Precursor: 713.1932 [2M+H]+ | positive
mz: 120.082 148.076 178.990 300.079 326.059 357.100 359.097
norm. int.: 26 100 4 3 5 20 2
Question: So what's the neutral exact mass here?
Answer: 356.0928
Question: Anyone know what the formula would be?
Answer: C19H17ClN2O3
Question: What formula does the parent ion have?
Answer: C38H35Cl2N4O6+
Question: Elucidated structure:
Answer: CNC(=O)c1ccc(CN(C)C(=O)c2cc3cc(Cl)ccc3o2)cc1
Question: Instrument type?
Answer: Bruker timsTOF Pro 2
Question: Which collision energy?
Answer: 60 eV
Question: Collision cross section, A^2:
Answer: 253.5
